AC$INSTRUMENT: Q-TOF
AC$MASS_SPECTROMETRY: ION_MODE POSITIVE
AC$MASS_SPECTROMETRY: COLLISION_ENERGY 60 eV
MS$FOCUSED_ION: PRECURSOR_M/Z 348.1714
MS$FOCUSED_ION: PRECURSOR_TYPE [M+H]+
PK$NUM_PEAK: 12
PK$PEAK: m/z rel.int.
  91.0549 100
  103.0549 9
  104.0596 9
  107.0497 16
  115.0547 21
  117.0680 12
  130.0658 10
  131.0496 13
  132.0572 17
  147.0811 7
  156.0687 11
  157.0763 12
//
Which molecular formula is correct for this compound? C21H21N3O2. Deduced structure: COc1ccccc1C1(C(=O)NCc2nccn2-c2ccccc2)CC1.
